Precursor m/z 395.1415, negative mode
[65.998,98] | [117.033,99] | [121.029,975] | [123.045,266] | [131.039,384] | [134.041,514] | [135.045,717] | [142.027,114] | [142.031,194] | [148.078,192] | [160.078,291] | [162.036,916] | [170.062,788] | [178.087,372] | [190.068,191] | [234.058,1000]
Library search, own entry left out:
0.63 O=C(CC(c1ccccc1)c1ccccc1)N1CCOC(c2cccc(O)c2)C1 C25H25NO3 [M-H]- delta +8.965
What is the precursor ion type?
[M-H]-
Which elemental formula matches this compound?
C22H21FN2O4
m/z 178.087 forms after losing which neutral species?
C12H8FNO2
SMILES:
O=C(CCc1ncc(-c2ccccc2F)o1)N1CCOC(c2cccc(O)c2)C1
Instrument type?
Bruker timsTOF Pro 2
Collision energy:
40 eV
CCS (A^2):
195.9
